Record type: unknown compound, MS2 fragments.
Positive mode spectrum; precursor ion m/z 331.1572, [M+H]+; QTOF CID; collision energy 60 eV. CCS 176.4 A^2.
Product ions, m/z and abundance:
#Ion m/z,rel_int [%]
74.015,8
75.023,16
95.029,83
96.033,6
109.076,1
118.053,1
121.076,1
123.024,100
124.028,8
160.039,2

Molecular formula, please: C17H19FN4O2. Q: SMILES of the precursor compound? CNC(=O)C1CN(C(=O)c2ccccc2F)CC1c1cnn(C)c1.
